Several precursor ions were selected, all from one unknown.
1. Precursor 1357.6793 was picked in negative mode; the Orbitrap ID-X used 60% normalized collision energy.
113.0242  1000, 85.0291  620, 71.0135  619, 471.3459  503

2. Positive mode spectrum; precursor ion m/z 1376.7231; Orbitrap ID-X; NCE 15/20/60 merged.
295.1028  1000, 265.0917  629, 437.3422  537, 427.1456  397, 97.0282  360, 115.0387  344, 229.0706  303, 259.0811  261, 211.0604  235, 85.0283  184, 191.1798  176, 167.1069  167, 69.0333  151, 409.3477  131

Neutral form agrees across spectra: 1358.6866 from 1357.6793 as [M-H]-; 1358.6893 from 1376.7231 as [M+NH4]+.
{"formula": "C67H106O28", "fragments": "from the [M-H]- precursor, 471.3459 C30H47O4-; 113.0242 C5H5O3-; 85.0291 C4H5O2-; 71.0135 C3H3O2-", "class": "Terpene glycosides", "smiles": "C=CC(C)(O)CCC=C(C)C(=O)OC1CC2(C(=O)O)CCC3(C)C(=CCC4C5(C)CCC(OC6OC(COC7OCC(O)C(O)C7O)C(O)C(OC7OCC(O)C(O)C7O)C6OC6OC(CO)C(O)C(O)C6OC6OCC(O)C(O)C6O)C(C)(C)C5CCC43C)C2CC1(C)C"}
